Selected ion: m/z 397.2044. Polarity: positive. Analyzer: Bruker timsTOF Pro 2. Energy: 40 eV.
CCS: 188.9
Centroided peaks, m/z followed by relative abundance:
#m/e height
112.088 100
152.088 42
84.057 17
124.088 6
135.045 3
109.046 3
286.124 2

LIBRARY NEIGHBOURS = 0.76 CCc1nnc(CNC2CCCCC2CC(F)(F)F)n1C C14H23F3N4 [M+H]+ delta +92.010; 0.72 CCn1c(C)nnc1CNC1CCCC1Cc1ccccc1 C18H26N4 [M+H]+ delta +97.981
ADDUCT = [M+H]+
NEUTRAL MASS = 396.1962
CANDIDATE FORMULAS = C10H28F3N8O3P (-0.7 ppm), C22H25FN4O2 (+2.4 ppm), C17H31F2N2O4P (-4.6 ppm), C15H30F2N6S2 (+7.5 ppm), C27H25FN2 (-7.7 ppm); 79 CHNOPSFCl formulas within 10 ppm
FORMULA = C22H25FN4O2
FRAGMENTS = 152.088 C9H11FN+; 135.045 C8H7O2+; 112.088 C5H10N3+; 109.046 C7H6F+; 84.057 C3H6N3+
DIAGNOSTIC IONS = 109.046 = fluorobenzyl
SMILES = CCn1c(C)nnc1CNC(Cc1ccc(F)cc1)C1COc2ccccc2O1
